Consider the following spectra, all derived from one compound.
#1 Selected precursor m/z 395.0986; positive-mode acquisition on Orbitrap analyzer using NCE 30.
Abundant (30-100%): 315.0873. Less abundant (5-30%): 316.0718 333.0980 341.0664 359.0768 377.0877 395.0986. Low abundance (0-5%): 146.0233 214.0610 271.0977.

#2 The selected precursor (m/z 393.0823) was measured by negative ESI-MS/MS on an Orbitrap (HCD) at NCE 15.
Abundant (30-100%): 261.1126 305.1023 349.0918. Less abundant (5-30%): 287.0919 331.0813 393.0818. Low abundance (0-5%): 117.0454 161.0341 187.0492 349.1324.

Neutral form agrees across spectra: 394.0913 from 395.0986 as [M+H]+; 394.0896 from 393.0823 as [M-H]-.
Question: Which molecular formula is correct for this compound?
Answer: C19H14N4O6
Question: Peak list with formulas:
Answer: from the [M+H]+ precursor, 377.0877 C19H13N4O5+, 359.0768 C19H11N4O4+, 341.0664 C19H9N4O3+, 333.0980 C18H13N4O3+, 315.0873 C18H11N4O2+
Question: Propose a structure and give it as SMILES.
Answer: O=C(O)c1cc(Nc2ccccc2C(=O)O)nc(Nc2ccccc2C(=O)O)n1
